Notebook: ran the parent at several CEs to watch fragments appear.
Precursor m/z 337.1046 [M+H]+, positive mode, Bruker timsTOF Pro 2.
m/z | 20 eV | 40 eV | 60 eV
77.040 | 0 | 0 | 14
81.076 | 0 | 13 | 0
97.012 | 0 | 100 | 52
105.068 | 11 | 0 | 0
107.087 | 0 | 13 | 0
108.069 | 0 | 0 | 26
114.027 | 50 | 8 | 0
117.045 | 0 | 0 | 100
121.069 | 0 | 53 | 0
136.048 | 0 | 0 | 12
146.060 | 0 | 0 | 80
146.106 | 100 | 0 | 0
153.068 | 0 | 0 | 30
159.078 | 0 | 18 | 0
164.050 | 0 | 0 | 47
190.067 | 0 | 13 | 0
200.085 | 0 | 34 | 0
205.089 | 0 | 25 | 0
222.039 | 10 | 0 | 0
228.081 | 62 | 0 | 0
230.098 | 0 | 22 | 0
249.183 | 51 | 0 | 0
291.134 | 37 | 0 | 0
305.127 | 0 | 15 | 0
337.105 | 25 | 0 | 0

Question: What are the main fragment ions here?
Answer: 114.027 C4H6N2S+; 97.012 C5H5S+; 77.040 C6H5+
Question: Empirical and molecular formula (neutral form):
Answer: C16H20N2O2S2
Question: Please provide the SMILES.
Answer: CN(C)S(=O)(=O)N(Cc1cccs1)C1Cc2ccccc2C1
